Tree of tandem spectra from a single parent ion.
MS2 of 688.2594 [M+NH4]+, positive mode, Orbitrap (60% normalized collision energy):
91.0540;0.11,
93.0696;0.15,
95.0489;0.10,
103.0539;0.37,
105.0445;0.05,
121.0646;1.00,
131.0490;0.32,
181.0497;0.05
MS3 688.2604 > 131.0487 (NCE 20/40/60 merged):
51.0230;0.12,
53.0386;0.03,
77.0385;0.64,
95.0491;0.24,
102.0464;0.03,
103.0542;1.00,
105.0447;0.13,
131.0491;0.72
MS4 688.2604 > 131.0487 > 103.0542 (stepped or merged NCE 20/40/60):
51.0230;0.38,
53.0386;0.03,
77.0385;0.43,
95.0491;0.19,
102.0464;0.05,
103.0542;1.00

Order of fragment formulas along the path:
C34H42NO14+ -(C25H35NO13)-> C9H7O+ -(CO)-> C8H7+
Formula: C34H38O14
Class: Lipids and lipid-like molecules > Prenol lipids > Terpene glycosides
Smiles: COC(=O)C1=COC(OC2OC(CO)C(O)C(O)C2O)C(=CCOC(=O)C=Cc2ccccc2)C1CC(=O)OCCc1ccc(O)cc1
